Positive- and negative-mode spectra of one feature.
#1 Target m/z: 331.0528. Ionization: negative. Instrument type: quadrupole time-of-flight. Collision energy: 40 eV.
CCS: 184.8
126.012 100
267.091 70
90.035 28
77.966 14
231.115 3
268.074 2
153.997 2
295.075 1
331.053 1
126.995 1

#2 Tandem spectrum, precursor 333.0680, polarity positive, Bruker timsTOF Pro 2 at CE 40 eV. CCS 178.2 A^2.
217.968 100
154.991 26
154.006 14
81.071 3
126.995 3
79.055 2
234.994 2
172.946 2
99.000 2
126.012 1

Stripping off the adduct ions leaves 332.0601 from 331.0528 as [M-H]-, 332.0607 from 333.0680 as [M+H]+.
Write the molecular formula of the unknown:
C13H17ClN2O4S
Write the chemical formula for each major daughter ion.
from the [M+H]+ precursor, 217.968 C7H5ClNO3S+; 154.006 C7H5ClNO+; 81.071 C6H9+
Structure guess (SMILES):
NS(=O)(=O)c1ccc(C(=O)NCC2CCCOC2)cc1Cl
